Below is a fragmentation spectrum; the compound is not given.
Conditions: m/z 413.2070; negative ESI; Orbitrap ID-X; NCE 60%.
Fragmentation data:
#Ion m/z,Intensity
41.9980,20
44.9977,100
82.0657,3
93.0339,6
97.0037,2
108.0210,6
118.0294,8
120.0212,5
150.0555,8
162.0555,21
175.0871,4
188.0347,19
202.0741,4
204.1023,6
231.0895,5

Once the [M+HCOO]- adduct is accounted for, M = 413.2070 - 44.9982 = 368.2088 Da.
Taking C22H28N2O3 from the 22 candidates at 5 ppm (-3.2 ppm error, RDBE 10).
Diagnostic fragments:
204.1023 C12H14NO2-, loss of C11H15NO3
188.0347 C10H6NO3-, loss of C13H23NO2
162.0555 C9H8NO2-, loss of C14H21NO3
150.0555 C8H8NO2-, loss of C15H21NO3
118.0294 C7H4NO-, loss of C16H25NO4
93.0339 C6H5O-, loss of C17H24N2O4
41.9980 CNO-, loss of C22H29NO4; cyanate
Result: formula C22H28N2O3, SMILES COc1ccc(C(=O)NC(CC(C)C)C(=O)NCc2ccc(C)cc2)cc1
